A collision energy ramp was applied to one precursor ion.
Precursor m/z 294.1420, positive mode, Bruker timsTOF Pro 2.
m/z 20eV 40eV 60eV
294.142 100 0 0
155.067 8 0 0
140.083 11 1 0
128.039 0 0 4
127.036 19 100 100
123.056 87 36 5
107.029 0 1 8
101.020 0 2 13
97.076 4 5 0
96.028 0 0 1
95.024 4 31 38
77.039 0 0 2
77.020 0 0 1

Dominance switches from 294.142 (C15H18F2N3O+) to 127.036 (C7H5F2+) across the collision energy range.
Precursor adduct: [M+H]+. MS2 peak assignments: 140.083 C6H10N3O+, 127.036 C7H5F2+, 123.056 C6H7N2O+, 95.024 C4H3N2O+. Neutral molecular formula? C15H17F2N3O. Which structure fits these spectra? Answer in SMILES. CCn1cc(C(=O)NCC(C)c2ccc(F)c(F)c2)cn1.
